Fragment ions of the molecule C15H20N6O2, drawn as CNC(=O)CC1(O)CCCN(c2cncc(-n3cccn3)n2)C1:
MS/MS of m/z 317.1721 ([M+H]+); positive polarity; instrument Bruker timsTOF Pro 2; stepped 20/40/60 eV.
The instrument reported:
ion 118.066: 3
ion 138.092: 8 C8H12NO+
ion 145.051: 4 C7H5N4+
ion 145.077: 4
ion 157.064: 4
ion 162.078: 5 C7H8N5+
ion 172.087: 4 C10H10N3+
ion 174.078: 24 C8H8N5+
ion 198.077: 4 C10H8N5+
ion 240.125: 100 C13H14N5+
ion 268.120: 14 C14H14N5O+
ion 299.163: 95 C15H19N6O+
ion 317.173: 27 C15H21N6O2+
CCS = 167.1
